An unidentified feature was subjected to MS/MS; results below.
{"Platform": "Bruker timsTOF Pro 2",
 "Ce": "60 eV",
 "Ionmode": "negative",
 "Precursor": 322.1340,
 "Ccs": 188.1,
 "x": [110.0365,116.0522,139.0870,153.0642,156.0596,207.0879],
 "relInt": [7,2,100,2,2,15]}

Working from [M-H]-: M = 322.1340 + 1.0073 = 323.1413 Da.
formula_candidates=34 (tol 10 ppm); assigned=C14H21N5O2S; error=-1.0 ppm; rdbe=7
My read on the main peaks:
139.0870 C7H11N2O-, loss of C7H9N3OS
110.0365 C4H4N3O-, loss of C10H16N2OS
Structural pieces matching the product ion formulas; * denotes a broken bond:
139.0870 *N1CC(=O)N(CC2CC2)C1
The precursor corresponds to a C14H21N5O2S species with structure CC(C)(C)c1nnc(NC(=O)N2CC(=O)N(CC3CC3)C2)s1.
